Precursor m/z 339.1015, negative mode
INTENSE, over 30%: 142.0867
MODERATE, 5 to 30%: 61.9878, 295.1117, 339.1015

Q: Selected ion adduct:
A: [M-H]-
Q: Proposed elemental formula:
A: C15H20N2O5S
Q: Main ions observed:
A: 295.1117 C14H19N2O3S-; 142.0867 C7H12NO2-
Q: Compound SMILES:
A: CS(=O)(=O)c1ccc(NC(=O)N2CCCC(CC(=O)O)C2)cc1
Q: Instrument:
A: Orbitrap ID-X
Q: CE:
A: NCE 15
